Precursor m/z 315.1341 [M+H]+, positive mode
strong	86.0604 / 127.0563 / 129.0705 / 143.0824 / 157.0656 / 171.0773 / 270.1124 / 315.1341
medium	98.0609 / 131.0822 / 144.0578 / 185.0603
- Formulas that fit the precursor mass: C17H18N2O4 (+0.5 ppm), C10H15F5N6 (-3.2 ppm), C14H25ClF2OS (-4.6 ppm), C8H17F3N8S (+6.1 ppm), C17H18F4O (-8.1 ppm); 50 CHNOPSFCl formulas within 10 ppm
- what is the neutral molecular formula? C17H18N2O4
- Fragment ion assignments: 270.1124 C16H16NO3+; 171.0773 C7H11N2O3+; 157.0656 C11H9O+; 143.0824 C6H11N2O2+; 131.0822 C5H11N2O2+; 129.0705 C10H9+; 127.0563 C10H7+; 86.0604 C4H8NO+
- In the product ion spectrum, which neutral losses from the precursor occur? CH3NO (formamide (or NH3 + CO)) to 270.1124
- Give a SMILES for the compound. NC(=O)C1CN(C(=O)COc2ccc3ccccc3c2)CCO1
- Instrument: Bruker timsTOF Pro 2
- Which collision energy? 20/40/60 eV combined
- Collision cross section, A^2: 175.8
